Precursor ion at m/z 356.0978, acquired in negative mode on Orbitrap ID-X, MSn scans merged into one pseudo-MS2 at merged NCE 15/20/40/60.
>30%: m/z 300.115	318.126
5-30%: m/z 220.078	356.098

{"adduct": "[M+Cl]-", "candidate_formulas": "C16H17F2N3O2 (-1.5 ppm), C7H19F3N7O2P (-1.9 ppm), C9H22F3N5S2 (+4.8 ppm); 23 CHNOPSFCl formulas within 5 ppm", "formula": "C16H17F2N3O2", "fragments": "300.115 C16H15FN3O2-; 220.078 C12H11FNO2-", "rdbe": "9", "smiles": "Cn1cc(NC(=O)C2(c3ccc(F)cc3F)CCOCC2)cn1"}
